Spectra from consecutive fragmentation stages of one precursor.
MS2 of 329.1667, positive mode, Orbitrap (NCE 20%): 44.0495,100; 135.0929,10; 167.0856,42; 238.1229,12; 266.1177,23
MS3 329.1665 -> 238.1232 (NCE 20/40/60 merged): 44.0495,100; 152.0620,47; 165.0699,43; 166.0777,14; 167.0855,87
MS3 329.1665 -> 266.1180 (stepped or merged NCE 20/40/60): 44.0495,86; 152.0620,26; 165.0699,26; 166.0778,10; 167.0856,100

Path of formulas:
C19H22FN2O2+ -(C3H6FNO)-> C16H16NO+
C19H22FN2O2+ -(C2H6FN)-> C17H16NO2+
What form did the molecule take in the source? [M+H]+
Molecular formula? C19H21FN2O2
Report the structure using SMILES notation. CC(NC(=O)C(c1ccccc1)c1ccccc1)C(=O)NCCF
